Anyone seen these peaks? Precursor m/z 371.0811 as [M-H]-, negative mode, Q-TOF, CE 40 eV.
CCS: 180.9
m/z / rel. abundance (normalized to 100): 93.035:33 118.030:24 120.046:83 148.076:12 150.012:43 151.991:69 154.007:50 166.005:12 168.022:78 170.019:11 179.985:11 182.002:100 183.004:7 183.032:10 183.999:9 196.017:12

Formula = C19H17ClN2O4
Smiles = C1(NC(=O)CN2C(=O)COc3ccc(Cl)cc32)CCOc2ccccc21
